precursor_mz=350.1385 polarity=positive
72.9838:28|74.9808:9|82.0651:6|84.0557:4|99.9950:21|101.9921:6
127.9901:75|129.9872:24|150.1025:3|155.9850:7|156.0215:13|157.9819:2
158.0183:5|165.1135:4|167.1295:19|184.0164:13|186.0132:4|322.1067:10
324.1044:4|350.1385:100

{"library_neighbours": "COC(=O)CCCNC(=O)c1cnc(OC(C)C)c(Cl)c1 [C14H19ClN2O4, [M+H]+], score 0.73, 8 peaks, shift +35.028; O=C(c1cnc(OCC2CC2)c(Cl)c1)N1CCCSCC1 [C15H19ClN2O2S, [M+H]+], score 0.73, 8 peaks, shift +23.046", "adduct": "[M+H]+", "formula": "C16H20ClN5O2", "precursor_ion": "C16H21ClN5O2+", "fragments": "322.1067 C14H17ClN5O2+, 184.0164 C8H7ClNO2+, 167.1295 C8H15N4+, 156.0215 C7H7ClNO+, 155.9850 C6H3ClNO2+, 127.9901 C5H3ClNO+, 99.9950 C4H3ClN+, 82.0651 C5H8N+", "smiles": "CCOc1ccc(Cl)c(C(=O)N2CCC(c3nncn3C)CC2)n1", "instrument": "Bruker timsTOF Pro 2", "collision_energy": "stepped 20/40/60 eV", "ccs": "176.9"}
